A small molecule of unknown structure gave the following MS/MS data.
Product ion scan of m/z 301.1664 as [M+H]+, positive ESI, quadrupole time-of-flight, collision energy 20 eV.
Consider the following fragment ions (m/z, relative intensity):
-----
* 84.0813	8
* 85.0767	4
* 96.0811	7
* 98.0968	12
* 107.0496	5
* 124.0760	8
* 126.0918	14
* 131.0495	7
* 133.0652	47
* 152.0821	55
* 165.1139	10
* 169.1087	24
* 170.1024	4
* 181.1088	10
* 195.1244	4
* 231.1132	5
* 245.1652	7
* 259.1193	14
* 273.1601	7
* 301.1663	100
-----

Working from [M+H]+: M = 301.1664 - 1.0073 = 300.1591 Da.
10 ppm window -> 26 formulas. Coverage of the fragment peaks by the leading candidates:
C16H20N4O2 +1.7 ppm, 94%
C13H21FN4O3 -2.1 ppm, 78%
C11H21ClN8 +4.5 ppm, 43%
C9H17FN10O +6.8 ppm, 83%
C13H24N4O2S -9.6 ppm, 78%
C16H20N4O2 (+1.7 ppm, RDBE 9) gives the best fit to the product ions.
Key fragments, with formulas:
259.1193 C13H15N4O2+, loss of propene (C3H6)
181.1088 C8H13N4O+, loss of C8H8O
169.1087 C7H13N4O+, loss of C9H8O
152.0821 C7H10N3O+, loss of C9H11NO
133.0652 C9H9O+, loss of C7H12N4O
Interpreted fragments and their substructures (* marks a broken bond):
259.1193 *n1nnc(C(=O)NCC2Cc3ccccc3O2)c1C
181.1088 *CNC(=O)c1nnn(C(C)C)c1C
169.1087 *NC(=O)c1nnn(C(C)C)c1C
152.0821 *C(=O)c1nnn(C(C)C)c1C
Final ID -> Cc1c(C(=O)NCC2Cc3ccccc3O2)nnn1C(C)C | C16H20N4O2
